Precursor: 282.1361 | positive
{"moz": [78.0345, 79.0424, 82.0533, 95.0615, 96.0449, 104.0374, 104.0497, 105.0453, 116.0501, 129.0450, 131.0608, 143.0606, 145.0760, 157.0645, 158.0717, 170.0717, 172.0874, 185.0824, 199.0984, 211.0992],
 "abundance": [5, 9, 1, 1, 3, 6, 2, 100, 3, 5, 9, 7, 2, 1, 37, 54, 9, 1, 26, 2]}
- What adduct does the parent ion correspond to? [M+H]+
- Candidate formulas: C9H17F2N5O3 (-4.0 ppm), C15H15N5O (+4.1 ppm), C11H20FNO6 (+4.8 ppm); 19 CHNOPSFCl formulas within 10 ppm
- Formula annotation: C15H15N5O
- Fragment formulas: 170.0717 C10H8N3+; 158.0717 C9H8N3+; 105.0453 C6H5N2+
- Annotated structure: Cc1cc(NCc2cc(C)on2)nc(-c2ccncc2)n1
- MS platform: Bruker timsTOF Pro 2
- Which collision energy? 60 eV
